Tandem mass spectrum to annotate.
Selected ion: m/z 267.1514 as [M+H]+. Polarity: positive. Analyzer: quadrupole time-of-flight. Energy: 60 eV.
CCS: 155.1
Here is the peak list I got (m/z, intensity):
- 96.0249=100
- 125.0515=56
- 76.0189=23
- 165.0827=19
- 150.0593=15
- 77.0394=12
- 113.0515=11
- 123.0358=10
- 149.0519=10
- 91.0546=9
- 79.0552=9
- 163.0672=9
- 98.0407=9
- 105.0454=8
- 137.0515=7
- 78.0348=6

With [M+H]+ as the ion type, we get M = 267.1514 - 1.0073 = 266.1441.
Candidates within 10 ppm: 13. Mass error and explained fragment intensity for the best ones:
C14H19FN2O2 +4.0 ppm, 91%
C14H22N2OS -4.4 ppm, 13%
C17H18N2O +8.3 ppm, 13%
C7H16F2N8O +9.8 ppm, 23%
Best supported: C14H19FN2O2, mass error +4.0 ppm, RDBE 6.
Fragment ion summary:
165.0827 C9H10FN2+, loss of C5H10O2
150.0593 C8H7FN2+, loss of C6H13O2
149.0519 C8H6FN2+, loss of C6H14O2
125.0515 C6H6FN2+, loss of C8H14O2
123.0358 C6H4FN2+, loss of C8H16O2
113.0515 C5H6FN2+, loss of C9H14O2
96.0249 C5H3FN+, loss of C9H17NO2
Candidate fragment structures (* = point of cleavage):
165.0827 *C1CCCN1c1ncccc1F
150.0593 *CCCN(*)c1ncccc1F
149.0519 *CCCN(*)c1ncccc1F
125.0515 *CN(*)c1ncccc1F
Candidate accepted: OC1CCOCC1C1CCCN1c1ncccc1F, C14H19FN2O2.
